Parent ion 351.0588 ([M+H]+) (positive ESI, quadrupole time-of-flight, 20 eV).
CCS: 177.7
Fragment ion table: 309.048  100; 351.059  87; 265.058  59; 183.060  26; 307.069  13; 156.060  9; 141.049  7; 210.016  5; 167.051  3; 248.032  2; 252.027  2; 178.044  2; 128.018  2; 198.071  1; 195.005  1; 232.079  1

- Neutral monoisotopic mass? 350.0507
- Detected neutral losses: C2H2O (ketene) to 309.048
- Neutral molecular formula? C14H14N4O3S2
- Identify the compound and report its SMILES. CCN(C(C)=O)c1nc(Cn2nc(-c3cccs3)oc2=O)cs1
